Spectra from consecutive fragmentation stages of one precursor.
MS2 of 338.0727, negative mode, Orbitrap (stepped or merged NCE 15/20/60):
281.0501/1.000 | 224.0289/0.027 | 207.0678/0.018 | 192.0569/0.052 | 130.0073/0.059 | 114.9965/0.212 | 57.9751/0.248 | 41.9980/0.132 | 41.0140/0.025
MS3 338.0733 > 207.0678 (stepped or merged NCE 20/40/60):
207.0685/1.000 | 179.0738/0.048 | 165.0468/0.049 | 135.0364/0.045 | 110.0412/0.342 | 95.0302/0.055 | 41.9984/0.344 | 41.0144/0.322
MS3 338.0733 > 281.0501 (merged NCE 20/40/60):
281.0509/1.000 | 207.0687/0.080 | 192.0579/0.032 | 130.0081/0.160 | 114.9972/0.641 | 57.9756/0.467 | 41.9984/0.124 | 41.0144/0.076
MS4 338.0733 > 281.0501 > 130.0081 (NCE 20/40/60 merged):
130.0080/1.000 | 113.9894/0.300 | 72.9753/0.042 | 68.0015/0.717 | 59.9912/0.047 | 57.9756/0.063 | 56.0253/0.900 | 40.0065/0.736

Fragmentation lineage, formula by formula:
C13H13FN5O3S- -(C2H3NO)-> C11H10FN4O2S- -(C8H6FNO)-> C3H4N3OS-
Question: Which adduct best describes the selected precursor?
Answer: [M-H]-
Question: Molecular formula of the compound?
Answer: C13H14FN5O3S
Question: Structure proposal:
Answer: CNC(=O)NC(=O)CSc1nnc(CNc2ccc(F)cc2)o1
